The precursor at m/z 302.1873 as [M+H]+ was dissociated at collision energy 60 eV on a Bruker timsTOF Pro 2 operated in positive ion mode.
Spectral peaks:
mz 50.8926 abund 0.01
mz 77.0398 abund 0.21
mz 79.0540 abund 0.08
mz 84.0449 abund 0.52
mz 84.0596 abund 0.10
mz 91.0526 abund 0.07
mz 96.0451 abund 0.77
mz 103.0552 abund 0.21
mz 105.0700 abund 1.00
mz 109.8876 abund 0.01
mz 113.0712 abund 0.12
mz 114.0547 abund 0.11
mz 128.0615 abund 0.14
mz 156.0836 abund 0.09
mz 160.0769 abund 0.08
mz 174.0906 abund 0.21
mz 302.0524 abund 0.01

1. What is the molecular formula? C17H23N3O2
2. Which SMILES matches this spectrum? Cc1cccc(C(C)(C)CNC(=O)NCc2cc(C)on2)c1
